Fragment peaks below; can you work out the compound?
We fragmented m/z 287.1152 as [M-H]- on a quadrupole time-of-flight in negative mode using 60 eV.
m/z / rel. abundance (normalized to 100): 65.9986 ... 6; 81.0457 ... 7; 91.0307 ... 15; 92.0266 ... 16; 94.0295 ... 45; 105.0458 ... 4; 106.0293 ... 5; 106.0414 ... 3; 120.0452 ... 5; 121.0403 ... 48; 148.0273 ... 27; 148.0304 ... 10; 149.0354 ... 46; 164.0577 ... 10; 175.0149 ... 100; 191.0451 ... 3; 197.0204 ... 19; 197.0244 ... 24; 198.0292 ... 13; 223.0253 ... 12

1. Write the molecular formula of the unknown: C14H16N4O3
2. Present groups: amide; methoxy; benzene ring; pyrazole
3. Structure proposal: COc1ccc(NC(C)=O)cc1NC(=O)c1cnn(C)c1
